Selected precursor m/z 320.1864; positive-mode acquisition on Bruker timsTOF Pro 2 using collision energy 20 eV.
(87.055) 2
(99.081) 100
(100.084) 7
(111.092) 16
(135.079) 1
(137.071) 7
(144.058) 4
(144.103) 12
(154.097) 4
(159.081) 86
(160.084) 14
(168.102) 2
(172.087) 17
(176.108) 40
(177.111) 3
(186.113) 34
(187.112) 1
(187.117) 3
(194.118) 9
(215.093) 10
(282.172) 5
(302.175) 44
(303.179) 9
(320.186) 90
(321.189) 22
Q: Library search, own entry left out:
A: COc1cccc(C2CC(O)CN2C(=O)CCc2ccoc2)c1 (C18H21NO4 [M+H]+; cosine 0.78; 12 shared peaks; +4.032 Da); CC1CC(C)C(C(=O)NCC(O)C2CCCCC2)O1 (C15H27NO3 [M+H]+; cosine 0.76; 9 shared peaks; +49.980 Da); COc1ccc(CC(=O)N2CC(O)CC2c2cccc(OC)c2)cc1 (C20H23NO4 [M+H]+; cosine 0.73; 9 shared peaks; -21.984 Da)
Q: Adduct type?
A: [M+H]+
Q: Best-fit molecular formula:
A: C18H25NO4
Q: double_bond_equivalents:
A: 7
Q: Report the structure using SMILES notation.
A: COc1cccc(C2CC(O)CN2C(=O)C2OC(C)CC2C)c1
